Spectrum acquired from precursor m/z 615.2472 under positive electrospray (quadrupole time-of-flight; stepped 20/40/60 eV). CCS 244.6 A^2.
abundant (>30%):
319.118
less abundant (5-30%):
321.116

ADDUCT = [2M+Na]+
FORMULA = C15H21ClN2O2
FRAGMENTS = 319.118 C15H21ClN2NaO2+
